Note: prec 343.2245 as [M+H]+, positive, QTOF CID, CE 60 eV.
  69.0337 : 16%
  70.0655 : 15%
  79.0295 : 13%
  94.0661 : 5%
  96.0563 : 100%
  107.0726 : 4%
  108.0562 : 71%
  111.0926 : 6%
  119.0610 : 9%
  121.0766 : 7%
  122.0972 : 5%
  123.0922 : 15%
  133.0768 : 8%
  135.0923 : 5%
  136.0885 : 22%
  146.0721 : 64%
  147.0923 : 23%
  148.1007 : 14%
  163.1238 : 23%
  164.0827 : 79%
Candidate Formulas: C18H26N6O (+1.2 ppm), C17H31ClN4O (-4.1 ppm), C19H31FO4 (-10.0 ppm); 27 CHNOPSFCl formulas within 10 ppm
Formula: C18H26N6O
Rdbe: 9
Smiles: Cc1nn(C)c(C)c1C1CCCN1C(=O)CCCNc1ncccn1
